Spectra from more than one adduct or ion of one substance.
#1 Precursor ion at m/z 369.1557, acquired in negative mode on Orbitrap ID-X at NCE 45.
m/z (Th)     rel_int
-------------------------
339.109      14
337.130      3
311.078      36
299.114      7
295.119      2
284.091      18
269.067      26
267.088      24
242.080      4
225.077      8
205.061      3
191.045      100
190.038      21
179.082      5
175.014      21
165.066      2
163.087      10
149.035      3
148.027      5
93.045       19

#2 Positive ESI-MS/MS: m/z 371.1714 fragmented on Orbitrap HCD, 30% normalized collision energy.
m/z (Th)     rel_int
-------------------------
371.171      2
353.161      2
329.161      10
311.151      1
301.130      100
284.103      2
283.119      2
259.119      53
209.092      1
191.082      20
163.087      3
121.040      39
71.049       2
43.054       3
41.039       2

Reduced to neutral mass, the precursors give 370.1630 from 369.1557 as [M-H]-, 370.1641 from 371.1714 as [M+H]+.
1. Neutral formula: C19H22N4O4
2. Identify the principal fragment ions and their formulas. from the [M-H]- precursor, 311.078 C15H11N4O4-, 267.088 C14H11N4O2-, 191.045 C9H7N2O3-, 190.038 C9H6N2O3-, 93.045 C5H5N2-
3. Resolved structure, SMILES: COc1ccc(NC(C)=O)cc1NC(=O)c1ccnc(NC(=O)C(C)C)c1
